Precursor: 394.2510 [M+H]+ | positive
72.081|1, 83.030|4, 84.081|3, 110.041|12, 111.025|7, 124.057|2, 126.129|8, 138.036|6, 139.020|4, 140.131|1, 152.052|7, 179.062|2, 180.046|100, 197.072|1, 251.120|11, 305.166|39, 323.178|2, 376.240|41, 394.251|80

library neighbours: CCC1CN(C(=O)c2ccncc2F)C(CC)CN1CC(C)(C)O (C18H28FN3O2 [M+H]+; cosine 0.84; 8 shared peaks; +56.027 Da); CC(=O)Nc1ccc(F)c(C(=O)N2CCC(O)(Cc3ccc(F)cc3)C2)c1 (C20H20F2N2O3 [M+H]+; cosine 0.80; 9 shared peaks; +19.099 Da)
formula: C21H32FN3O3
fragments: 376.240 C21H31FN3O2+; 305.166 C17H22FN2O2+; 251.120 C13H16FN2O2+; 180.046 C9H7FNO2+; 152.052 C8H7FNO+; 138.036 C7H5FNO+; 126.129 C8H16N+; 110.041 C6H5FN+
smiles: CCC1CN(C(=O)c2cc(NC(C)=O)ccc2F)C(CC)CN1CC(C)(C)O
name: N-{3-[2,5-diethyl-4-(2-hydroxy-2-methylpropyl)piperazine-1-carbonyl]-4-fluorophenyl}acetamide
instrument: Bruker timsTOF Pro 2
collision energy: stepped 20/40/60 eV
ccs: 191.3
